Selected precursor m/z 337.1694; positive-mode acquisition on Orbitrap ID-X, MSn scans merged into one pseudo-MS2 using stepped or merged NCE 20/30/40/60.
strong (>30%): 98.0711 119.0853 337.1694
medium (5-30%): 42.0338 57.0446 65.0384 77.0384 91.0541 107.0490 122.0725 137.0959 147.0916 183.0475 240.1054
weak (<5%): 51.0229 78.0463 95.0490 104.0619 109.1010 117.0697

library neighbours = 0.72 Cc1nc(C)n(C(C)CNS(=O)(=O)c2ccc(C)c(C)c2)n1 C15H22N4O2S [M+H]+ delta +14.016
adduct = [M+H]+
neutral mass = 336.1620
formula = C16H24N4O2S
fragments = 240.1054 C12H18NO2S+; 183.0475 C9H11O2S+; 119.0853 C9H11+; 117.0697 C9H9+; 104.0619 C8H8+; 98.0711 C4H8N3+; 77.0384 C6H5+
name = N-[2-(3,5-dimethyl-1H-1,2,4-triazol-1-yl)propyl]-2,4,6-trimethylbenzenesulfonamide
smiles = Cc1cc(C)c(S(=O)(=O)NCC(C)n2nc(C)nc2C)c(C)c1
